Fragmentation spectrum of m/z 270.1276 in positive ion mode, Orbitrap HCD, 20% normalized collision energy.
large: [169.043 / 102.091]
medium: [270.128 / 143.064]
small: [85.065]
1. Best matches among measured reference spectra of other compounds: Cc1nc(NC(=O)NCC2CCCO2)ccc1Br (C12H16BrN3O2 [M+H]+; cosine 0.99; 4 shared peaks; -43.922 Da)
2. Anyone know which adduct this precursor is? [M+H]+
3. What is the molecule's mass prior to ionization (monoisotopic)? 269.1198
4. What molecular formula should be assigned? C12H19N3O2S
5. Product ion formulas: 169.043 C7H9N2OS+, 143.064 C6H11N2S+, 102.091 C5H12NO+, 85.065 C5H9O+
6. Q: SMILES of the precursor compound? CCc1nc(NC(=O)NCC2CCCO2)sc1C
